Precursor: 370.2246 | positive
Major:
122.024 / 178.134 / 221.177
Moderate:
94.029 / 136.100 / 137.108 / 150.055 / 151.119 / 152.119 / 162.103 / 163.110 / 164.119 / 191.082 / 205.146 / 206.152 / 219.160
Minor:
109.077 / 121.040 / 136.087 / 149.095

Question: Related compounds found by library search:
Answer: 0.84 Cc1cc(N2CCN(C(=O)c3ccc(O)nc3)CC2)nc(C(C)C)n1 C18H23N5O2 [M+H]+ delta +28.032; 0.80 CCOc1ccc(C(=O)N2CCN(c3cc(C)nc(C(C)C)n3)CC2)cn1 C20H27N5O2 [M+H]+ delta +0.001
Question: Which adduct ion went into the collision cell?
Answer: [M+H]+
Question: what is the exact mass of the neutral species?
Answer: 369.2165
Question: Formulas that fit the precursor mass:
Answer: C20H27N5O2 (+2.3 ppm), C14H29F2N5O4 (-3.9 ppm), C15H28ClN9 (+4.6 ppm), C17H28F5N3 (-8.2 ppm); 34 CHNOPSFCl formulas within 10 ppm
Question: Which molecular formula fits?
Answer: C20H27N5O2
Question: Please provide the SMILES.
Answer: O=C(c1cccnc1OCC)N1CCN(c2cc(C)nc(C(C)C)n2)CC1
Question: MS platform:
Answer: Bruker timsTOF Pro 2
Question: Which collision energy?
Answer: 60 eV
Question: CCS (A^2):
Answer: 199.1
